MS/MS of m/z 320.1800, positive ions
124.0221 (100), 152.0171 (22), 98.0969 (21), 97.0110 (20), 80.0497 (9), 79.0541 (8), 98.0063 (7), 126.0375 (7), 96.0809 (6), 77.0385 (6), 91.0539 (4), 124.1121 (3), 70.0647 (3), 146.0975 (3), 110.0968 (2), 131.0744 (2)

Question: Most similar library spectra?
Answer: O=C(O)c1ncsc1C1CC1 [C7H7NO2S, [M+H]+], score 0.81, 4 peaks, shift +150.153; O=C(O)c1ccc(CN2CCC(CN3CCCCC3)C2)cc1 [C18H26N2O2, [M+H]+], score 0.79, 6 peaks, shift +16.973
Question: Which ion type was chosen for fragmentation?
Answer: [M+H]+
Question: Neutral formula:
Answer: C17H25N3OS
Question: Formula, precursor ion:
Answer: C17H26N3OS+
Question: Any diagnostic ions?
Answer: 70.0647 = pyrrolinium (proline/pyrrolidine immonium)
Question: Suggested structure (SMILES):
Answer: CCN1CCCC1C1CCCN1C(=O)c1cnc(C2CC2)s1
Question: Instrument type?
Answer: Bruker timsTOF Pro 2
Question: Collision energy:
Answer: 60 eV
Question: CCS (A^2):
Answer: 178.7
